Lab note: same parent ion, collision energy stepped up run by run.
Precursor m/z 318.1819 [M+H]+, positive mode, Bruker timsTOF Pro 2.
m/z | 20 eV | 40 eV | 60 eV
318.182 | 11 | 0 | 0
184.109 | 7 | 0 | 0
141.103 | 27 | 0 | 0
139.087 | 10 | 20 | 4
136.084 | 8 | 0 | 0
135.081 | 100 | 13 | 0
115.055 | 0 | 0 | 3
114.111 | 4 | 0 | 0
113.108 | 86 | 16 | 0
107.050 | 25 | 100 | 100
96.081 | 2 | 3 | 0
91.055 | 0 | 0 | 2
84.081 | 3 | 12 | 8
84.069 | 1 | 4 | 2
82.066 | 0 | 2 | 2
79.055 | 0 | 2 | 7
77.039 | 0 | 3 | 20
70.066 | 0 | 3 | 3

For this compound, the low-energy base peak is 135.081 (C9H11O+) and the high-energy base peak is 107.050 (C7H7O+).
Fragments: 141.103 C7H13N2O+, 139.087 C7H11N2O+, 135.081 C9H11O+, 113.108 C6H13N2+, 107.050 C7H7O+, 84.081 C5H10N+, 77.039 C6H5+
Formula: C17H23N3O3
Smiles: CC(Cc1ccc(O)cc1)NC(=O)N1CCN(C2CC2)C(=O)C1
